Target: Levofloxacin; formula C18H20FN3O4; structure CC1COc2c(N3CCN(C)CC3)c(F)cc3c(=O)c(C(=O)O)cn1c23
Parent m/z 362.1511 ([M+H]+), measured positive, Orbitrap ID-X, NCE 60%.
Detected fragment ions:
peak_mz:261.104 rel:100
peak_mz:221.072 rel:39
peak_mz:58.065 rel:35
peak_mz:219.057 rel:24
peak_mz:70.065 rel:18
peak_mz:205.041 rel:16
peak_mz:179.038 rel:13
peak_mz:205.077 rel:11
peak_mz:193.041 rel:8
peak_mz:72.081 rel:8
peak_mz:42.034 rel:7
peak_mz:247.088 rel:7
peak_mz:178.030 rel:5
peak_mz:199.050 rel:5
peak_mz:233.073 rel:4
peak_mz:192.046 rel:4
peak_mz:245.073 rel:4
peak_mz:220.065 rel:3
peak_mz:84.081 rel:3
peak_mz:241.097 rel:3
